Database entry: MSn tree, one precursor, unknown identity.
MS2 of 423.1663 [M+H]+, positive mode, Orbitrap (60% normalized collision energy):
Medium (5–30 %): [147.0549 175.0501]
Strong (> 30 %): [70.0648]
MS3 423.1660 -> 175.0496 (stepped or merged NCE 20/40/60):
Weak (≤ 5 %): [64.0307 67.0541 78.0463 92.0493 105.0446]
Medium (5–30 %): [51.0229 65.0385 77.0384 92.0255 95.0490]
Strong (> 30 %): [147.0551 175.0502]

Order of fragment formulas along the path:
C22H23N4O5+ -(C13H16N2O3)-> C9H7N2O2+
Formula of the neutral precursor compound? C22H22N4O5. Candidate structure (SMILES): COc1ccc(-c2noc(C3CCCN3C(=O)Nc3ccc4c(c3)OCCO4)n2)cc1.
